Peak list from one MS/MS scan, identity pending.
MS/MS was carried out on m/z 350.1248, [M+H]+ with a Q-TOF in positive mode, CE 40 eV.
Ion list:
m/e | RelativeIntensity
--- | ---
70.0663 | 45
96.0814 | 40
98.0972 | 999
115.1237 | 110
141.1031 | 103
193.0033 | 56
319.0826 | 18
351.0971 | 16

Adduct [M+H]+ -> M = 350.1248 - 1.0073 = 349.1175 Da
formula_candidates=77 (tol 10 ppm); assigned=C15H19ClF3N3O; error=+1.9 ppm; rdbe=6
Peak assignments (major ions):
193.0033 C8H5ClF3+, loss of C7H15N3O
141.1031 C7H13N2O+, loss of C8H7ClF3N
115.1237 C6H15N2+, loss of C9H5ClF3NO
98.0972 C6H12N+, loss of C9H8ClF3N2O
70.0663 C4H8N+, loss of C11H12ClF3N2O
With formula C15H19ClF3N3O, the structure that explains the spectrum is CN1CCC(NC(=O)NC(c2ccc(Cl)cc2)C(F)(F)F)CC1.
No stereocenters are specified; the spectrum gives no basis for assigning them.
